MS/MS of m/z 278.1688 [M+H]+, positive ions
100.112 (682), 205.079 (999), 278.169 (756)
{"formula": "C15H23N3S", "fragments": "205.079 C11H13N2S+; 100.112 C6H14N+", "groups": "tertiary amine; benzene ring; thiazole", "smiles": "CCN(CC)CCNc1nc2c(C)ccc(C)c2s1", "instrument": "Orbitrap ID-X", "collision_energy": "NCE 20%"}
